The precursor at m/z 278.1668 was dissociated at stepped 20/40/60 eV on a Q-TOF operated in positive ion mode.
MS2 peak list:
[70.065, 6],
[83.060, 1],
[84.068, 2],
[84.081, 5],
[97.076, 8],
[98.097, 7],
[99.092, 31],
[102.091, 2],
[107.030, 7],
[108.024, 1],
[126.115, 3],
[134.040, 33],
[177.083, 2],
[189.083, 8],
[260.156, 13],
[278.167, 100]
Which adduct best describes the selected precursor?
[M+H]+
What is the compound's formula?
C15H20FN3O
Tentative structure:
C1CN(Cc2cc(C#N)ccc2F)CCN1CC(C)O
